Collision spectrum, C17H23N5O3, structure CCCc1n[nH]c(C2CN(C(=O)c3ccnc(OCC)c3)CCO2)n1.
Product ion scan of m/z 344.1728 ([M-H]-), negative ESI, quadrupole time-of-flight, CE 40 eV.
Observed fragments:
93.023; 0.25
94.030; 0.06
95.049; 0.05
122.061; 1.00
124.087; 0.08
150.066; 0.03
152.082; 0.16
166.051; 0.25
CCS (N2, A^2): 183.2
